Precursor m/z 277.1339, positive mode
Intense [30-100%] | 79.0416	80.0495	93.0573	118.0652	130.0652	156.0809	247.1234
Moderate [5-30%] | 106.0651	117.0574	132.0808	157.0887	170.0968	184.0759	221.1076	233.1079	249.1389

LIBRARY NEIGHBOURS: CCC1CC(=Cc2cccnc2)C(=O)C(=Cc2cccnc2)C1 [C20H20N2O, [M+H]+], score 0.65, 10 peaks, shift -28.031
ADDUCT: [M+H]+
FORMULA: C18H16N2O
PRECURSOR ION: C18H17N2O+
SMILES: O=C1C(=Cc2ccncc2)CCCC1=Cc1ccncc1
NAME: SC66
INSTRUMENT: Orbitrap ID-X
COLLISION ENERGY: NCE 60%
